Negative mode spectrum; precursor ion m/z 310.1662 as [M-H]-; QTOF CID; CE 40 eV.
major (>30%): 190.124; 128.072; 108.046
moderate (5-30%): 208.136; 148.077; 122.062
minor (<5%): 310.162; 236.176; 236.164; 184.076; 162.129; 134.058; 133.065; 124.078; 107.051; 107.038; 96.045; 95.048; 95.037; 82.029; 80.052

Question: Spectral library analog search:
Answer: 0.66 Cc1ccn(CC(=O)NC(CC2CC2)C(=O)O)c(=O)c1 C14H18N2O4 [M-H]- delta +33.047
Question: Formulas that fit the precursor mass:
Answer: C16H25NO5 (+0.7 ppm), C9H25N7O3S (-1.5 ppm), C17H29NS2 (-2.1 ppm), C11H26ClN5O3 (+3.4 ppm), C20H25NS (+8.7 ppm); 20 CHNOPSFCl formulas within 10 ppm
Question: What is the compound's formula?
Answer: C16H25NO5
Question: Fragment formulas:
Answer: 208.136 C12H18NO2-, 190.124 C12H16NO-, 148.077 C9H10NO-, 128.072 C6H10NO2-, 122.062 C7H8NO-, 108.046 C6H6NO-, 96.045 C5H6NO-, 82.029 C4H4NO-
Question: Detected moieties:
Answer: carboxylic acid; amide; piperidine
Question: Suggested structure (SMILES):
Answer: CCOC1CC1C(=O)N1CCC(C2OCCC2C(=O)O)CC1
